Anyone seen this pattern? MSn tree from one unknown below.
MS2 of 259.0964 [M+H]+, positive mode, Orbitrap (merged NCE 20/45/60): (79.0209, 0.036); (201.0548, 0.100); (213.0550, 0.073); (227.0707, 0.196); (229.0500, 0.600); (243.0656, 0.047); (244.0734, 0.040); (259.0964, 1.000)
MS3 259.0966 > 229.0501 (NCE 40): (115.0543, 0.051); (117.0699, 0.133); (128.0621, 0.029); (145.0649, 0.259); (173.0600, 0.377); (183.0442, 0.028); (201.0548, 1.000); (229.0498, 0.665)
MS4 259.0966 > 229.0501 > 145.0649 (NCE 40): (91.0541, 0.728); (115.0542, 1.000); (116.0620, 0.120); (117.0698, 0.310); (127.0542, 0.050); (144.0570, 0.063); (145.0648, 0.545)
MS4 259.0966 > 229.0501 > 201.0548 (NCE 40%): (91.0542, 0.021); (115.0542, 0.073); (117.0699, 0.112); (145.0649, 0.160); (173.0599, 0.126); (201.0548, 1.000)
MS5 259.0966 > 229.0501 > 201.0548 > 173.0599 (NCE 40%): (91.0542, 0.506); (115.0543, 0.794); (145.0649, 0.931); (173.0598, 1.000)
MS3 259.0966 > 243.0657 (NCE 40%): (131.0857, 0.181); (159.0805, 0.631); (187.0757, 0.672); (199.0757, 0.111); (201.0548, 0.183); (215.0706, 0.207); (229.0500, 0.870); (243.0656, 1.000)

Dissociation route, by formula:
C15H15O4+ -(C2H6)-> C13H9O4+ -(CO)-> C12H9O3+ -(CO)-> C11H9O2+
C15H15O4+ -(CH4)-> C14H11O4+
{"formula": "C15H14O4", "smiles": "COc1c2c(cc3oc(=O)ccc13)OC(C)(C)C=C2", "name": "Xanthoxyletin"}
